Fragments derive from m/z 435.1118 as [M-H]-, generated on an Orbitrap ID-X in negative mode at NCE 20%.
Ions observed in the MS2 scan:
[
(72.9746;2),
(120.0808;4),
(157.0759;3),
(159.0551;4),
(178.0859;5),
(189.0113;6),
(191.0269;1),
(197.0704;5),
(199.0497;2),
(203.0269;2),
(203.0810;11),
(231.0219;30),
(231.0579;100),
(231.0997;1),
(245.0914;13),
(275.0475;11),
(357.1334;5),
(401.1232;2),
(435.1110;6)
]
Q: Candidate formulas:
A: C15H31ClFN2O3PS2 (+1.0 ppm), C22H25FO4S2 (+2.9 ppm), C14H16N10O7 (-2.9 ppm), C22H20N4O4S (-3.3 ppm), C27H20ClF3 (-3.4 ppm); 132 CHNOPSFCl formulas within 5 ppm
Q: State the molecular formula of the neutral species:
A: C22H20N4O4S
Q: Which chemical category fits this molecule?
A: Carboxylic acids and derivatives
Q: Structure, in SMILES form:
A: O=C(CCSc1nc(=O)c2ccccc2[nH]1)NC(Cc1c[nH]c2ccccc12)C(=O)O
